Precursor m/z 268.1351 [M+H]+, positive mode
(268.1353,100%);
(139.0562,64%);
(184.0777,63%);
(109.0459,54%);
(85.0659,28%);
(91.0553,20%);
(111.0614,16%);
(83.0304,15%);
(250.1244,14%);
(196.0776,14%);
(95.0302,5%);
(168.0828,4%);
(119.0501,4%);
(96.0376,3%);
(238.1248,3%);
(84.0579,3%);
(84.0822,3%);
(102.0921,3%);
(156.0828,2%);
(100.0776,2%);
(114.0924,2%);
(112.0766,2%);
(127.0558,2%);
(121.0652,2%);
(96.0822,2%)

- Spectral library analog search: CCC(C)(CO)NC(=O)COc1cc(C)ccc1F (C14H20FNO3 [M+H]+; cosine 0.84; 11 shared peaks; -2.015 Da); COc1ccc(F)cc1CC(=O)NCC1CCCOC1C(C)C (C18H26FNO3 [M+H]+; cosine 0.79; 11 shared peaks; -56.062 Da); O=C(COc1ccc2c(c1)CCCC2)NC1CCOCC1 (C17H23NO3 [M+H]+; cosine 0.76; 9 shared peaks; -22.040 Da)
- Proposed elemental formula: C14H18FNO3
- Which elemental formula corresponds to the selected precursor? C14H19FNO3+
- What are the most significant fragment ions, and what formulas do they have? 250.1244 C14H17FNO2+; 196.0776 C10H11FNO2+; 184.0777 C9H11FNO2+; 139.0562 C8H8FO+; 111.0614 C7H8F+; 109.0459 C7H6F+; 85.0659 C5H9O+; 83.0304 C5H4F+
- rdbe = 6
- Give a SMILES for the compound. Cc1ccc(F)c(OCC(=O)NCC2CCCO2)c1
- Compound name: 2-(2-fluoro-5-methylphenoxy)-N-[(oxolan-2-yl)methyl]acetamide
- Instrument: Bruker timsTOF Pro 2
- Which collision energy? 20/40/60 eV combined
- CCS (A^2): 161.6
